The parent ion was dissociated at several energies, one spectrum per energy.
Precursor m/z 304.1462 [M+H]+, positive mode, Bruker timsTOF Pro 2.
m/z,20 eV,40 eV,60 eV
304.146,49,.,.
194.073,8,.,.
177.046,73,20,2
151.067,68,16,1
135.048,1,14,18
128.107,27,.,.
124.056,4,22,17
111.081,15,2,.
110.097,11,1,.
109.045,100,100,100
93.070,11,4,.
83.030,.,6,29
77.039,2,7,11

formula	C16H18FN3O2
smiles	Fc1ccc(Cc2noc(NC3CCOC3C3CC3)n2)cc1
